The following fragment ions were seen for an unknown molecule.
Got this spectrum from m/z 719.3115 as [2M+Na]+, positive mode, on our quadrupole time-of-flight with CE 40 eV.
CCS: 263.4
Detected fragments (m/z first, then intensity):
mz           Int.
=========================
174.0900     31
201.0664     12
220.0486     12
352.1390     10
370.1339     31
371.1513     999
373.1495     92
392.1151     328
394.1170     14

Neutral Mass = 348.1620
Formula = C17H24N4O2S
Rdbe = 8
Smiles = CC(C)(C)c1nnc(CNC(=O)NC(CO)Cc2ccccc2)s1
Name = 3-[(5-tert-butyl-1,3,4-thiadiazol-2-yl)methyl]-1-(1-hydroxy-3-phenylpropan-2-yl)urea
